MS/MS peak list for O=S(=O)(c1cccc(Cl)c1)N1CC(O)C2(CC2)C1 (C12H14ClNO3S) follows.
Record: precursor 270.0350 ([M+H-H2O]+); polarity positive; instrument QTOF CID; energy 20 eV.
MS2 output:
94.065,1.00[C6H8N+]  270.035,0.84[C12H13ClNO2S+]  174.962,0.52[C6H4ClO2S+]  111.000,0.51[C6H4Cl+]  158.967,0.05[C6H4ClOS+]  176.978,0.05[C6H6ClO2S+]  139.006,0.03
Ion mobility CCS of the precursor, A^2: 154.3
